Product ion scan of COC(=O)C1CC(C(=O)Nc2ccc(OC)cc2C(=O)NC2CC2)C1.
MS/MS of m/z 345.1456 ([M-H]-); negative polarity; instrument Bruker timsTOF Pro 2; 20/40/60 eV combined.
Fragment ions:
107.038:102 "C6H5NO-"
118.030:47 "C7H4NO-"
134.025:145
161.037:233 "C8H5N2O2-"
174.056:39 "C10H8NO2-"
190.075:147 "C10H10N2O2-"
201.067:40 "C11H9N2O2-"
205.099:149 "C11H13N2O2-"
217.062:186 "C11H9N2O3-"
226.075:51
247.086:47 "C16H11N2O-"
254.106:126
269.130:316 "C16H17N2O2-"
313.119:999 "C17H17N2O4-"
330.122:140 "C17H18N2O5-"
345.146:449 "C18H21N2O5-"
Ion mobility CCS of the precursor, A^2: 191.2
